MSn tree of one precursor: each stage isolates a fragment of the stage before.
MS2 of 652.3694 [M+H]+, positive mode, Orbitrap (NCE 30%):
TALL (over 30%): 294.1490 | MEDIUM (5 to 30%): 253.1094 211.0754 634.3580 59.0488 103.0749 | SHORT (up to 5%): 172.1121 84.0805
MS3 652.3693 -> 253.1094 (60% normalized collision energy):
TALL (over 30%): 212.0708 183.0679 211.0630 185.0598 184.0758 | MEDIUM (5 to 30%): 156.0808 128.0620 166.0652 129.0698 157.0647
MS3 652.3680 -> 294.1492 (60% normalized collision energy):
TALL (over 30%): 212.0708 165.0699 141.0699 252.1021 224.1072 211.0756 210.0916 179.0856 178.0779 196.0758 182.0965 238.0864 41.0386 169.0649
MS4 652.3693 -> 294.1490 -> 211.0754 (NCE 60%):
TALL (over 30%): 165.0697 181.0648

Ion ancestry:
C34H54NO11+ -(C18H39O9)-> C16H15NO2+
C34H54NO11+ -(C15H34O9)-> C19H20NO2+ -(C5H9N)-> C14H11O2+
{"formula": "C34H53NO11", "class": "Phenanthrenes and derivatives", "smiles": "O(CCOCCOCCOC)CCOCCOCCOCCOC1CCC2(O)C3Cc4ccc(O)c5c4C2(CCN3CC=C)C1O5", "name": "Naloxegol"}
